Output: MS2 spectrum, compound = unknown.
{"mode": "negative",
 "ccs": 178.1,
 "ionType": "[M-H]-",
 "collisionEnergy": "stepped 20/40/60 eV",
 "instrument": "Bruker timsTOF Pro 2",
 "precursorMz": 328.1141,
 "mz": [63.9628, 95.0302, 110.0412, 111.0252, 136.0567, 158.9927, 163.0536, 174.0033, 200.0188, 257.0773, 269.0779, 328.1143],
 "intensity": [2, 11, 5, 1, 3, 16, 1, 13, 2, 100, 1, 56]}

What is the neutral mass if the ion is [M-H]-? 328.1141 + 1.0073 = 329.1214 Da.
Accurate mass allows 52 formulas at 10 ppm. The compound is C14H20FN3O3S (+1.3 ppm, 6 rings plus double bonds).
Proposed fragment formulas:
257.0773 C11H14FN2O2S-, loss of C3H5NO
174.0033 C6H5FNO2S-, loss of C8H14N2O
158.9927 C6H4FO2S-, loss of C8H15N3O
95.0302 C6H4F-, loss of C8H15N3O3S
Matched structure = 3-[4-(4-fluorobenzenesulfonamido)piperidin-1-yl]propanamide, C14H20FN3O3S, NC(=O)CCN1CCC(NS(=O)(=O)c2ccc(F)cc2)CC1
